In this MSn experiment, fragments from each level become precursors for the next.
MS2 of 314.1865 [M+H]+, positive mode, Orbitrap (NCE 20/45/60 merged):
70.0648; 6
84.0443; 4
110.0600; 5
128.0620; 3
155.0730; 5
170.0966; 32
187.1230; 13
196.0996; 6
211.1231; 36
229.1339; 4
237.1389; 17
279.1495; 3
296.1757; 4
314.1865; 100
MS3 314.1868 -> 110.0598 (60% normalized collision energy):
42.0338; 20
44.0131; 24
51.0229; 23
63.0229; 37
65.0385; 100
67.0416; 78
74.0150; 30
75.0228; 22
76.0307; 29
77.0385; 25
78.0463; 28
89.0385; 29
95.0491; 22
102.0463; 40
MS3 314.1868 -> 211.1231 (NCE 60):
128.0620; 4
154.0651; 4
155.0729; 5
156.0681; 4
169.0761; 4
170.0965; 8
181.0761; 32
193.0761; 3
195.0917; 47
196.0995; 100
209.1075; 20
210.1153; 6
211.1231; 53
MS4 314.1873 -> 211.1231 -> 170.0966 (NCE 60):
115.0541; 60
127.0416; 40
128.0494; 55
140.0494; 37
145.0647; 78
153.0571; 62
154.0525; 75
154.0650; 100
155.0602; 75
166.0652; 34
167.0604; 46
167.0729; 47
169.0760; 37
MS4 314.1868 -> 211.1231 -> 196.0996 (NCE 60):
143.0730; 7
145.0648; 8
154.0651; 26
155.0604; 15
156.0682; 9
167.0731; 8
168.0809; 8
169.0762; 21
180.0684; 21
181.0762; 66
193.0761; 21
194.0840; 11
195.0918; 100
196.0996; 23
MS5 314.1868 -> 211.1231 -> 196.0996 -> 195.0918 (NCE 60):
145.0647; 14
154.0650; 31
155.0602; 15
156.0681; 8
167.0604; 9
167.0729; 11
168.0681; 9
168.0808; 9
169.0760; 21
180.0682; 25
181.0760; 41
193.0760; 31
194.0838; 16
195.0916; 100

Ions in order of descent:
C18H24N3O2+ -(C12H16N2O)-> C6H8NO+
C18H24N3O2+ -(C4H9NO2)-> C14H15N2+ -(C2H3N)-> C12H12N+
C18H24N3O2+ -(C4H9NO2)-> C14H15N2+ -(CH3)-> C13H12N2+ -(H)-> C13H11N2+
{"formula": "C18H23N3O2", "smiles": "Cc1cc(C)c2ccnc(N3CC(O)C(CC(N)=O)C3)c2c1C"}
